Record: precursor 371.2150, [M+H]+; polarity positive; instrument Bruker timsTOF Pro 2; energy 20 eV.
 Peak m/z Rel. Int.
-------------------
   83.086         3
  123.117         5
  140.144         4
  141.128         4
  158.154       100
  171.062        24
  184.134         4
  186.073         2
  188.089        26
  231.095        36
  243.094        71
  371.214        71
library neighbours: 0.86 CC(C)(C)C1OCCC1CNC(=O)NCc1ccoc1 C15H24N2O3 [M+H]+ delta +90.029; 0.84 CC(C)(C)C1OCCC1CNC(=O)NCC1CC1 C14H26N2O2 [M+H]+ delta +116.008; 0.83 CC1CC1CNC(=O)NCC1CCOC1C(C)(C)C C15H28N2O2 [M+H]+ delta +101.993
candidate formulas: C21H32ClFO2 (+0.6 ppm), C19H28F2N2O3 (+2.5 ppm), C16H35ClN2O3S (+5.5 ppm), C18H30N2O6 (-7.2 ppm); 51 CHNOPSFCl formulas within 10 ppm
formula: C19H28F2N2O3
groups: urea; benzene ring
smiles: CC(C)(C)C1OCCC1CNC(=O)NCc1cccc(OCC(F)F)c1
